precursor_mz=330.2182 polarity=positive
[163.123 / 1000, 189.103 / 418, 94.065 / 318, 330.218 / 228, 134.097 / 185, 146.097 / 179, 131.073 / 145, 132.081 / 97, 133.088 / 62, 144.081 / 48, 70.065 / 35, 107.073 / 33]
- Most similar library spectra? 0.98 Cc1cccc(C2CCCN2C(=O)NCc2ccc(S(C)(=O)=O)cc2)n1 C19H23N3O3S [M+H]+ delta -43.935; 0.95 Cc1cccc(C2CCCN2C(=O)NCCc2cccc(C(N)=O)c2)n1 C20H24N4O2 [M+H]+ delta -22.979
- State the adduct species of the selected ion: [M+H]+
- Monoisotopic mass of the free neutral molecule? 329.2103
- Which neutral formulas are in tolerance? C10H29FN7O2P (+1.5 ppm), C19H27N3O2 (+1.8 ppm), C9H28FN9OS (-3.7 ppm), C16H31N3O2S (-8.4 ppm), C15H23N9 (+10.0 ppm); 20 CHNOPSFCl formulas within 10 ppm
- Assigned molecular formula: C19H27N3O2
- What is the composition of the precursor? C19H28N3O2+
- Annotate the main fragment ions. 189.103 C11H13N2O+, 163.123 C10H15N2+, 146.097 C10H12N+, 134.097 C9H12N+, 94.065 C6H8N+
- SMILES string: Cc1cccc(C2CCCN2C(=O)NC2CCOC(C3CC3)C2)n1
- MS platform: Bruker timsTOF Pro 2
- CE: 20/40/60 eV combined
- CCS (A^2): 185.8
